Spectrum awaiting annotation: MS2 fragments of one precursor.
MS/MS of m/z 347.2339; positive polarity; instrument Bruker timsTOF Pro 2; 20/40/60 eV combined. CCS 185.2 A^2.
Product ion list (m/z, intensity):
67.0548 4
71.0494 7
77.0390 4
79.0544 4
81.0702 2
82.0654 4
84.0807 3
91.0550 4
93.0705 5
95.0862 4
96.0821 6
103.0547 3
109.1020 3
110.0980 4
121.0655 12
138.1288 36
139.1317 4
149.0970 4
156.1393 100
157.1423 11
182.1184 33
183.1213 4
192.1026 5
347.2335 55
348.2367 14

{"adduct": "[M+H]+", "formula": "C20H30N2O3", "smiles": "c1cccc(OCC)c1CCNC(=O)N1CCC(C2CCCO2)CC1"}
